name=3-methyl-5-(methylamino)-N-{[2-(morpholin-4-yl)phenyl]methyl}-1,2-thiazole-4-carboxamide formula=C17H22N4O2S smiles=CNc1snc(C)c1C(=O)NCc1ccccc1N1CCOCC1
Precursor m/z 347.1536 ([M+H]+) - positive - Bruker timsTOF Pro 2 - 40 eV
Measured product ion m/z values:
>30%: 155.028 / 176.108
5-30%: 118.066 / 120.082 / 146.097 / 148.113
<5%: 114.001 / 164.108
